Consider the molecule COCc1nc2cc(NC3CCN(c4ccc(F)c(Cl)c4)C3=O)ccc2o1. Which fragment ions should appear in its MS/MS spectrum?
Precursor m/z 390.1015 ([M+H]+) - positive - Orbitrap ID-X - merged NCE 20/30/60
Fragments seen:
Tall (30-100%): 132.0444 [C8H6NO+], 158.0168 [C7H6ClFN+], 159.0552 [C9H7N2O+], 173.0711 [C10H9N2O+], 185.0710 [C11H9N2O+], 205.0972 [C11H13N2O2+], 358.0747 [C18H14ClFN3O2+]. Medium (5-30%): 104.0494 [C7H6N+], 118.0651 [C8H8N+], 146.0601 [C9H8NO+], 156.0010 [C7H4ClFN+], 157.0761 [C10H9N2+], 160.0632, 172.0325 [C8H8ClFN+], 172.0633, 175.0867 [C10H11N2O+], 184.0326 [C9H8ClFN+], 184.0633, 186.0789, 390.1010 [C19H18ClFN3O3+].
